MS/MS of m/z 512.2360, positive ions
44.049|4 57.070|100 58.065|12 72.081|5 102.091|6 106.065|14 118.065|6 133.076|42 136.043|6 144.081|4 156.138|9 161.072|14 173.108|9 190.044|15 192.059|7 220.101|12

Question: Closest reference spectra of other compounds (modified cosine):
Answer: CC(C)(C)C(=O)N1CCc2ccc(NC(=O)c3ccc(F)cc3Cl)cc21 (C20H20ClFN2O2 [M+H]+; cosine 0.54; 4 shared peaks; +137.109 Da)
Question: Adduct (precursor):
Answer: [M+H]+
Question: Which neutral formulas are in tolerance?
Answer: C23H37N5O4S2 (+0.1 ppm), C22H37Cl2F2N5O2 (-1.0 ppm), C28H35Cl2N5 (+3.5 ppm); 139 CHNOPSFCl formulas within 5 ppm
Question: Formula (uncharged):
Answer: C23H37N5O4S2
Question: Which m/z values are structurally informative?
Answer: 57.070 = butyl cation
Question: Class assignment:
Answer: Benzenoids / Benzene and substituted derivatives
Question: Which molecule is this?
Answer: Litronesib
Question: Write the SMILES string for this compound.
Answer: N1(C(=O)C(C)(C)C)N=C(NC(=O)C(C)(C)C)SC1(CNS(=O)(=O)CCNCC)c1ccccc1
Question: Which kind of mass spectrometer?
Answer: Orbitrap ID-X
Question: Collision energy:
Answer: NCE 60
